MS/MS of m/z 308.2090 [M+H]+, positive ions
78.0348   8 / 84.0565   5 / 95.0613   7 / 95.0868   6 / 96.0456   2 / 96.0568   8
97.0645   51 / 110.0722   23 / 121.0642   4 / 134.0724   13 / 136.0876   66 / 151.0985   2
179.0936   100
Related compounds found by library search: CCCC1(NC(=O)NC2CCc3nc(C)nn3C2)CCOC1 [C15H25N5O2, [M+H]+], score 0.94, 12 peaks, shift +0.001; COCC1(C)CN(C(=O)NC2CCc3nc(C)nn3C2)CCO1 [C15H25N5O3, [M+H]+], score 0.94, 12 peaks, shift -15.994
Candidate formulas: C15H25N5O2 (+2.9 ppm), C14H30ClN3O2 (-3.0 ppm), C15H33NOS2 (+4.4 ppm), C10H26ClN9 (+5.7 ppm); 9 CHNOPSFCl formulas within 10 ppm
Empirical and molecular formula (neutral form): C15H25N5O2
Identify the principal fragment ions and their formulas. 179.0936 C8H11N4O+; 136.0876 C7H10N3+; 134.0724 C7H8N3+; 110.0722 C5H8N3+; 97.0645 C6H9O+
Sum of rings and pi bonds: 6
Which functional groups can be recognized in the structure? urea
Molecular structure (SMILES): CC1(C)COC(CNC(=O)NC2CCc3nc(C)nn3C2)C1
Instrument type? Bruker timsTOF Pro 2
CE: 60 eV
Collision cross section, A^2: 177.6
